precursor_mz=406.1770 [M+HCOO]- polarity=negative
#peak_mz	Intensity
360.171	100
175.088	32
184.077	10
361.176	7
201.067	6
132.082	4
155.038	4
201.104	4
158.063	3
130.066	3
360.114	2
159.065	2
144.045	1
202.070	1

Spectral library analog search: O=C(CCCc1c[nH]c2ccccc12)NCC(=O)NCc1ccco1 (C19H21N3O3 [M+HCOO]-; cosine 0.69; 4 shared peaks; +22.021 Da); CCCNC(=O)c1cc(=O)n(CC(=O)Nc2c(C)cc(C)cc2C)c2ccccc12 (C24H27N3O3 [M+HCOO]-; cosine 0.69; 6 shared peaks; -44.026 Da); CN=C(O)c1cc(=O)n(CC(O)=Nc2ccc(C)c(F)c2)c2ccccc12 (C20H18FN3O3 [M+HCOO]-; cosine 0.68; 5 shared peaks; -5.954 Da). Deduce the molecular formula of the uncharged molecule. C22H23N3O2. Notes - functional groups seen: amide; benzene ring; indole. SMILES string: CCn1cc(CC(=O)N2Cc3ccccc3CC2C(N)=O)c2ccccc21. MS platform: Bruker timsTOF Pro 2. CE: 20/40/60 eV combined. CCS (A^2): 195.9.
